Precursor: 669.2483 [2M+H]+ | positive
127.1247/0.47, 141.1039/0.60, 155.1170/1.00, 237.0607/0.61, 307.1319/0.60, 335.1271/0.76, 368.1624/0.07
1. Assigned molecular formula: C16H19ClN4O2
2. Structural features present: lactam; tertiary amine; benzene ring; piperazine; pyrimidine; aryl chloride
3. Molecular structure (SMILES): CC(C)N1CCN(Cc2nc3ccc(Cl)cc3c(=O)[nH]2)CC1=O
4. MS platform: Bruker timsTOF Pro 2
5. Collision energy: 60 eV
6. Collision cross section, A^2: 236.7
